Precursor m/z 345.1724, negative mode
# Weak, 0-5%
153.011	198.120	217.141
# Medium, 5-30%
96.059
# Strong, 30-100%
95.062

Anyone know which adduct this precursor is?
[M-H]-
Neutral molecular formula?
C21H22N4O
Which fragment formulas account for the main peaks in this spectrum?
95.062 C5H7N2-
Structural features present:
amide; benzene ring; pyridine; pyrazole
Proposed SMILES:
Cc1cc(C)n(Cc2cccc(C(=O)NC3CC3c3cccnc3)c2)n1
What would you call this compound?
3-[(3,5-dimethyl-1H-pyrazol-1-yl)methyl]-N-[(1S,2R)-2-(pyridin-3-yl)cyclopropyl]benzamide
Instrument:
Bruker timsTOF Pro 2
CE:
60 eV
CCS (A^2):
204.1
